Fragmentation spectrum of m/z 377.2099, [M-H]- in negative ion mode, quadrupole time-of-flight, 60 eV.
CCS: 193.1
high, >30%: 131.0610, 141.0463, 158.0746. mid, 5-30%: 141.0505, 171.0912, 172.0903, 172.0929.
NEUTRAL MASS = 378.2168
CANDIDATE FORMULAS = C21H26N6O (+1.0 ppm), C18H27FN6O2 (-2.1 ppm), C23H32F2S (-5.6 ppm), C17H31F5O3 (-5.7 ppm), C12H29F3N6O4 (-8.1 ppm); 47 CHNOPSFCl formulas within 10 ppm
FORMULA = C21H26N6O
PRECURSOR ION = C21H25N6O-
RDBE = 12
SMILES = Cc1c(C2C(CNc3ncnc4c(C)cccc34)CC(=O)N2C)c(C)nn1C
